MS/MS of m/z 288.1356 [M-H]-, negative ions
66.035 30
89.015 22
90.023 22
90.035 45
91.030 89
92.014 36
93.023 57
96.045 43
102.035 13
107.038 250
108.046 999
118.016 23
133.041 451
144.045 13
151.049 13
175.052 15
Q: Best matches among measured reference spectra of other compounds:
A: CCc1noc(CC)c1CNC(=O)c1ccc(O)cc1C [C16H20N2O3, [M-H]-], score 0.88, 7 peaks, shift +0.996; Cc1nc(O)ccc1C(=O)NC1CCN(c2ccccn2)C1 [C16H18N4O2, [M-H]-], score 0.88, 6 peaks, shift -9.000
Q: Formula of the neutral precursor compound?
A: C15H19N3O3
Q: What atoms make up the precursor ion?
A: C15H18N3O3-
Q: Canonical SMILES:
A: CCc1noc(CC)c1CNC(=O)c1ccc(O)nc1C
Q: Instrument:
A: Bruker timsTOF Pro 2
Q: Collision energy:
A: 60 eV
Q: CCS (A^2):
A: 177.1
